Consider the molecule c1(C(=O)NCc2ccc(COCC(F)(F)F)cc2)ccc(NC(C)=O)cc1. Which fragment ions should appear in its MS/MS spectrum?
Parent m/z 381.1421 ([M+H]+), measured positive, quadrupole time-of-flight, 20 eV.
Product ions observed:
{162.0553, 340}
{179.0818, 26}
{203.0684, 775}
{281.1291, 354}
{381.1425, 1000}
CCS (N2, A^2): 199.3
